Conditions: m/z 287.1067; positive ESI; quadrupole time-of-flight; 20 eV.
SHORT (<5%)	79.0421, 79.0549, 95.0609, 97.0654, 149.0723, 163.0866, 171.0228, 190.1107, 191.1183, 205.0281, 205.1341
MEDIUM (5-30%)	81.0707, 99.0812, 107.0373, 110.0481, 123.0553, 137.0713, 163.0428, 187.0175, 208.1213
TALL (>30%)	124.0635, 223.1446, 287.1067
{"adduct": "[M+H]+", "formula": "C12H18N2O4S", "groups": "methoxy, aniline nitrogen, sulfonamide, pyridine", "smiles": "COc1ncccc1NS(=O)(=O)CC1CCCCO1"}
